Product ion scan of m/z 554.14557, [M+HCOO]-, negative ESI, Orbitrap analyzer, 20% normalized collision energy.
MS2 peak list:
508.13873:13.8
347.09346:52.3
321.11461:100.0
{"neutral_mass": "509.1475", "candidate_formulas": "C17H30F2NO12P (0.0 ppm), C26H19F4N5O2 (-0.2 ppm), C21H22F3N7O3S (+3.3 ppm); 205 CHNOPSFCl formulas within 5 ppm", "formula": "C26H19F4N5O2", "precursor_ion": "C27H20F4N5O4-", "smiles": "O=C1NCc2c(-c3ccc(NC(=O)Nc4cccc(C(F)(F)F)c4)cc3F)ccc(-c3ncc(C)[nH]3)c21"}
